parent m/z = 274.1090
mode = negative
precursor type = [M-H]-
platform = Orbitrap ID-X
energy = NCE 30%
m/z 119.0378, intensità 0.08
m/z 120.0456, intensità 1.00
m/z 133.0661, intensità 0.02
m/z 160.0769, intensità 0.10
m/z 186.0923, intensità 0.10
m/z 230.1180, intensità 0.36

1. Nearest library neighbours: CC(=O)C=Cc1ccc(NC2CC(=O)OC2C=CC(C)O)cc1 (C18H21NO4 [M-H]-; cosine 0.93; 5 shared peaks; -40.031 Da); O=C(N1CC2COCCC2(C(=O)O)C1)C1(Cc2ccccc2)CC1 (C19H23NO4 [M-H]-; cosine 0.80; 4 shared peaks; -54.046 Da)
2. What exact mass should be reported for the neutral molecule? 275.1158
3. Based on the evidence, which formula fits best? C15H17NO4
4. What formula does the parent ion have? C15H16NO4-
5. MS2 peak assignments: 230.1180 C14H16NO2-, 186.0923 C12H12NO-, 160.0769 C10H10NO-, 120.0456 C7H6NO-, 119.0378 C7H5NO-
6. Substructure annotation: lactone; aldehyde; alcohol; aniline nitrogen; benzene ring
7. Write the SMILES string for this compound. C1(C=CC(C)O)OC(=O)CC1Nc1ccc(C=O)cc1
8. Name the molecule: Obscurolide A2
